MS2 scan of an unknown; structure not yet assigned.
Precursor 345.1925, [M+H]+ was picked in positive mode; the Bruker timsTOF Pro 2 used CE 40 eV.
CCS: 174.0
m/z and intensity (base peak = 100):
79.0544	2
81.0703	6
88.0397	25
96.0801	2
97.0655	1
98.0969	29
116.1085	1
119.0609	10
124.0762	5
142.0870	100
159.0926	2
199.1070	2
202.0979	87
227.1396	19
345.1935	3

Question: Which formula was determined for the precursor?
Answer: C18H25N4O3+
Question: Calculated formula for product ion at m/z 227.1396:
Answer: C11H19N2O3+
Question: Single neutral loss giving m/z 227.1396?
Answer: C7H6N2
Question: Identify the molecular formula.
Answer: C18H24N4O3
Question: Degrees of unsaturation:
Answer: 9
Question: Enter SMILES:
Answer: O=C(NCCCn1cnc2ccccc21)C(=O)N1CCCC(CO)C1
Question: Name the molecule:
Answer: N-[3-(1H-1,3-benzodiazol-1-yl)propyl]-2-[3-(hydroxymethyl)piperidin-1-yl]-2-oxoacetamide
